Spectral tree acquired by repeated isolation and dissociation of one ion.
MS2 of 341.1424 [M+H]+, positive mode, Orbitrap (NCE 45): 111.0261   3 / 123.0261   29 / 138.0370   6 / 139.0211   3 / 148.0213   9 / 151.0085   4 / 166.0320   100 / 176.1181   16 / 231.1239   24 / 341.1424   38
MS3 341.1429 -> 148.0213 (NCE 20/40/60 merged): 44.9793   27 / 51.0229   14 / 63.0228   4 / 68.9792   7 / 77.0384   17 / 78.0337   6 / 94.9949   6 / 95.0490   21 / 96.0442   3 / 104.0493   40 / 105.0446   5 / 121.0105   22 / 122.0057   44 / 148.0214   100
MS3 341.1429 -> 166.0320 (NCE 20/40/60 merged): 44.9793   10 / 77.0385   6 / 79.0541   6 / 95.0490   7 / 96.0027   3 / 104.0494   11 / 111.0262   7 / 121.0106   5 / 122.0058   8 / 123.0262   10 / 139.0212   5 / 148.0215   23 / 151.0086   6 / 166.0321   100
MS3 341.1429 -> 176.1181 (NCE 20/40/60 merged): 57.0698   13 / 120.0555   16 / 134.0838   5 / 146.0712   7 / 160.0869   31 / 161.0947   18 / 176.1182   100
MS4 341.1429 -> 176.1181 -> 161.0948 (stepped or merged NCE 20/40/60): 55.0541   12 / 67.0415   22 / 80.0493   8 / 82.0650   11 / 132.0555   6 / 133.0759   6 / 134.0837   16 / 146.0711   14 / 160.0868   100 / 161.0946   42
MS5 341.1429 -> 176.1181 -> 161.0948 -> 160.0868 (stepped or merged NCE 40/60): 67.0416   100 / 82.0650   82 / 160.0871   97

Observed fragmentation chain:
C18H21N4OS+ -(C10H15N3O)-> C8H6NS+
C18H21N4OS+ -(C10H13N3)-> C8H8NOS+
C18H21N4OS+ -(C8H7NOS)-> C10H14N3+ -(CH3)-> C9H11N3+ -(H)-> C9H10N3+
1. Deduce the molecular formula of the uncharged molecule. C18H20N4OS
2. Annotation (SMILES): CC(C)(C)c1cn2nc(C(=O)N3CCc4sccc4C3)ccc2n1
